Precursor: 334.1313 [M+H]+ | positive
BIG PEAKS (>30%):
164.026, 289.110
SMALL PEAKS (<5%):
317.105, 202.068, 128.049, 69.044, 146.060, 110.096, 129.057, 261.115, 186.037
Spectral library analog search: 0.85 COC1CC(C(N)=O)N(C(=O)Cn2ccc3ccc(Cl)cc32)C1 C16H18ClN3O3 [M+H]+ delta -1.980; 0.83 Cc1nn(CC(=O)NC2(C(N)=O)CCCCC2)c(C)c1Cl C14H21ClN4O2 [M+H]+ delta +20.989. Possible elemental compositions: C17H20ClN3O2 (-1.1 ppm), C18H15N5O2 (+4.3 ppm), C10H16F5N5O2 (+4.8 ppm), C14H20FNO7 (+4.9 ppm); 27 CHNOPSFCl formulas within 5 ppm. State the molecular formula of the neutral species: C17H20ClN3O2. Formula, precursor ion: C17H21ClN3O2+. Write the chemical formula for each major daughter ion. 317.105 C17H18ClN2O2+; 289.110 C16H18ClN2O+; 164.026 C9H7ClN+; 146.060 C9H8NO+; 128.049 C9H6N+; 69.044 C3H5N2+. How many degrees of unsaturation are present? 9. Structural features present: amide; benzene ring; indole; aryl chloride. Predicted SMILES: NC(=O)C1(NC(=O)Cn2ccc3ccc(Cl)cc32)CCCCC1. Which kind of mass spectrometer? Orbitrap ID-X. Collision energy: stepped or merged NCE 15/20/60.
